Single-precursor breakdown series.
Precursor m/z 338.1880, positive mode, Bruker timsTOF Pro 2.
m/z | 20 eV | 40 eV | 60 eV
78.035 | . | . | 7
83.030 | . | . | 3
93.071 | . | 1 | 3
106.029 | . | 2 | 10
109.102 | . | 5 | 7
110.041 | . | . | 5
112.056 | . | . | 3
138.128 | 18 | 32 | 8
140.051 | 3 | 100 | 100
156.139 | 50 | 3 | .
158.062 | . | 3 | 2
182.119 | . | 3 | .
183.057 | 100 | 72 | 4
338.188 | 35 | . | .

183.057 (C8H8FN2O2+) rules the low-energy spectrum, and 140.051 (C7H7FNO+) rules the high-energy one.
1. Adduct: [M+H]+
2. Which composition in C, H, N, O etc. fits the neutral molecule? C17H24FN3O3
3. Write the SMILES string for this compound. COc1ccnc(CNC(=O)N2CCC3(O)CCCCC3C2)c1F
